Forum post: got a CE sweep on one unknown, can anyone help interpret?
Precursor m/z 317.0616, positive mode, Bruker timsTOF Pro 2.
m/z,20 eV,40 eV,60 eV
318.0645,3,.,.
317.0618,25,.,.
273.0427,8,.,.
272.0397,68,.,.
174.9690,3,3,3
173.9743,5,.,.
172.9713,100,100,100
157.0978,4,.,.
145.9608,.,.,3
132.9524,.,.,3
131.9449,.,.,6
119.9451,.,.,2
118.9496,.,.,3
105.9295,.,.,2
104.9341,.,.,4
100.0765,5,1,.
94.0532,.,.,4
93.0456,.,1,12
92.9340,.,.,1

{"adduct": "[M+H]+", "formula": "C11H17BrN4O2", "smiles": "COC1CC(C(N)=O)N(Cc2c(Br)cnn2C)C1"}
